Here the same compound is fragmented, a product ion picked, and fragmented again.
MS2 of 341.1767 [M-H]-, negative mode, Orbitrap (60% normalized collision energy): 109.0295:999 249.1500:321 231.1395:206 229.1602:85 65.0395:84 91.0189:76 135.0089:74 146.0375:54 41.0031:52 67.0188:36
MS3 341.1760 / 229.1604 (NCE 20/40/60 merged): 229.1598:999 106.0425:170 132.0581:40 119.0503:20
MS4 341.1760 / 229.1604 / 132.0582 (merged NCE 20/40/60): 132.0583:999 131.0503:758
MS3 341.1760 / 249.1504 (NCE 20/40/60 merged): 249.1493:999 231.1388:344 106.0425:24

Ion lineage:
C21H25O4-, minus C6H4O gives C15H21O3-
FORMULA	C21H26O4
SMILES	c1ccc(O)c(C(=O)CCCCCCCCc2ccc(O)cc2)c1O
NAME	Malabaricone B
